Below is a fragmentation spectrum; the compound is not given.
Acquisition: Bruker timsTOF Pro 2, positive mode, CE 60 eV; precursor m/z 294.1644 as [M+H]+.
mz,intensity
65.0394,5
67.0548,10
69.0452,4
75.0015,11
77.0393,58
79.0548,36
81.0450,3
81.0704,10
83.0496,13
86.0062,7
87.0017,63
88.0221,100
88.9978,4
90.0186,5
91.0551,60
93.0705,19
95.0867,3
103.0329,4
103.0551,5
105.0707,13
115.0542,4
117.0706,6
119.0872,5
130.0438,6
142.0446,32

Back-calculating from [M+H]+, 294.1644 - 1.0073 yields a neutral mass of 293.1571 Da.
Considering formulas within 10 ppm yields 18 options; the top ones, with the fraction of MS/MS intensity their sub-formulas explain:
C12H24FN3O2S -0.7 ppm, 97%
C15H23N3OS +3.2 ppm, 98%
C13H25FNO3P +5.2 ppm, 72%
C8H20FN9S +8.5 ppm, 97%
Fragment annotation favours C15H23N3OS, with a +3.2 ppm error and RDBE of 6.
So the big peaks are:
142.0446 C5H8N3S+, loss of C10H16O
91.0551 C7H7+, loss of C8H17N3OS
87.0017 C2H3N2S+, loss of C13H21NO
79.0548 C6H7+, loss of C9H17N3OS
77.0393 C6H5+, loss of C9H19N3OS
Portions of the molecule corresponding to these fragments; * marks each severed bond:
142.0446 *CN(*)c1nc(CC)ns1
87.0017 *c1nsc(*)n1
Compound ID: 2-(3-ethyl-1,2,4-thiadiazol-5-yl)-1-(oxan-4-yl)-2-azaspiro[3.3]heptane; molecular formula C15H23N3OS; SMILES CCc1nsc(N2CC3(CCC3)C2C2CCOCC2)n1
